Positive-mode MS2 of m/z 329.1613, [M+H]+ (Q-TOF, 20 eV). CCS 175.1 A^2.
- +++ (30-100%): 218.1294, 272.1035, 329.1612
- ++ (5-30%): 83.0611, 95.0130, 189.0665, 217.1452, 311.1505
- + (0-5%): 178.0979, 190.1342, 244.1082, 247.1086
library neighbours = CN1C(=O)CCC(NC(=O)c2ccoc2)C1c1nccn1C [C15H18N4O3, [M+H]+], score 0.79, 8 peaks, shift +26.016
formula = C17H20N4O3
smiles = C1CC1N1C(=O)CCC(NC(=O)c2ccoc2)C1c1nccn1C
